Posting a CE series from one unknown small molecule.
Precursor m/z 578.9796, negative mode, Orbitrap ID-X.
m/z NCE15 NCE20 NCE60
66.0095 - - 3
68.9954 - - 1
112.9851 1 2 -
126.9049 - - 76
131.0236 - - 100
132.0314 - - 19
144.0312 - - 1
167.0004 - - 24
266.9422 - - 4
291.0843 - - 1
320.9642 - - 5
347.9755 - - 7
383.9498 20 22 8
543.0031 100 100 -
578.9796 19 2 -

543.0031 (C18H17ClIN6O4-) is most intense at low collision energy but is overtaken by 131.0236 (C5HN5-) at high collision energy.
Which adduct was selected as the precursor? [M+Cl]-. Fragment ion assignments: 543.0031 C18H17ClIN6O4-, 167.0004 C5H2ClN5-, 132.0314 C5H2N5-, 131.0236 C5HN5-, 126.9049 I-. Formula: C18H18ClIN6O4. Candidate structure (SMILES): CNC(=O)C1OC(n2cnc3c(NCc4cccc(I)c4)nc(Cl)nc32)C(O)C1O. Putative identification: 2-Cl-IB-Meca.
